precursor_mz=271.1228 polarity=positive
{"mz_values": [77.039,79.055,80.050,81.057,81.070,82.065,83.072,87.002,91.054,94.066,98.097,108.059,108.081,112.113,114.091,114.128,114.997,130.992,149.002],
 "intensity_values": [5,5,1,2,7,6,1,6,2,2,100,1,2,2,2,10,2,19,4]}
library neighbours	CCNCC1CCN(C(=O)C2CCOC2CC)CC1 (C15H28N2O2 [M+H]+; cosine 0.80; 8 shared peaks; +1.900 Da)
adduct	[M+H]+
candidate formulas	C19H14N2 (-0.6 ppm), C11H18N4O2S (+1.8 ppm), C16H15FN2O (-4.9 ppm); 21 CHNOPSFCl formulas within 10 ppm
formula	C11H18N4O2S
name	N-(1-cyano-1-propylbutyl)-1H-imidazole-4-sulfonamide
smiles	CCCC(C#N)(CCC)NS(=O)(=O)c1c[nH]cn1
instrument	Bruker timsTOF Pro 2
collision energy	60 eV
ccs	165.9
